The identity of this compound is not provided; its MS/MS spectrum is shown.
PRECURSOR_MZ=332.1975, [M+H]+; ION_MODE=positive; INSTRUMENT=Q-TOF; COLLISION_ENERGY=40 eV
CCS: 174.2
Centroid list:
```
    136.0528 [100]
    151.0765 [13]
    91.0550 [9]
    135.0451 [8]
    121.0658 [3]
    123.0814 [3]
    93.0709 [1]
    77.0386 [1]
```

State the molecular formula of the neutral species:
C18H25N3O3
Structural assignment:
COc1cccc(CN2CCOC(C)(c3cnn(C)c3)C2)c1OC
Compound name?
4-[(2,3-dimethoxyphenyl)methyl]-2-methyl-2-(1-methyl-1H-pyrazol-4-yl)morpholine
